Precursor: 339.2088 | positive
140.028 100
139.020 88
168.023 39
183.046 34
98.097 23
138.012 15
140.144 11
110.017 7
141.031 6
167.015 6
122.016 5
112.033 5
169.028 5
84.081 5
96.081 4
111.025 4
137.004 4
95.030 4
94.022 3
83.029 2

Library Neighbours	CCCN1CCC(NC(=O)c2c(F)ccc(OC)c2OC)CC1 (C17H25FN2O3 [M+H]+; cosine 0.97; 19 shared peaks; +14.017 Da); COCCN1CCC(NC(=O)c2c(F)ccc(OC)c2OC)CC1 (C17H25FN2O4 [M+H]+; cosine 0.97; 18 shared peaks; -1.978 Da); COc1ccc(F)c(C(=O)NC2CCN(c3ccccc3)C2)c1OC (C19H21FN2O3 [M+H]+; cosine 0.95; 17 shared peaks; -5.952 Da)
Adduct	[M+H]+
Neutral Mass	338.2006
Formula	C18H27FN2O3
Groups	amide, methoxy, tertiary amine, benzene ring, piperidine, aryl fluoride
Smiles	CCCCN1CCC(NC(=O)c2c(F)ccc(OC)c2OC)CC1
Instrument	Bruker timsTOF Pro 2
Collision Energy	60 eV
Ccs	180.0
